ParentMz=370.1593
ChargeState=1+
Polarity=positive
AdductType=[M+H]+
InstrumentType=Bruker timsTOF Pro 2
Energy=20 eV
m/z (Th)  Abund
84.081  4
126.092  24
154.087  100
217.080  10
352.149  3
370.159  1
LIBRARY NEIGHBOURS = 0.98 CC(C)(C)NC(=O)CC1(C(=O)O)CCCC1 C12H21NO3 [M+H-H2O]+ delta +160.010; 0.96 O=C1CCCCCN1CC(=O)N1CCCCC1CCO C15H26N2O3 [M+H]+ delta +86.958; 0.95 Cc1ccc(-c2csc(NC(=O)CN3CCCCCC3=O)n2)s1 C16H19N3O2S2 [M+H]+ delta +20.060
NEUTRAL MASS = 369.1511
CANDIDATE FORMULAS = C20H23N3O2S (+2.5 ppm), C15H23F4N3OS (+6.0 ppm), C15H21F2N7S (-7.3 ppm), C17H25Cl2N5 (+9.0 ppm); 75 CHNOPSFCl formulas within 10 ppm
FORMULA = C20H23N3O2S
GROUPS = amide, benzene ring, piperidine, thiazole
SMILES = c1c(-c2csc(NC(=O)C3CCCCN3C(C)=O)n2)ccc2c1CCC2
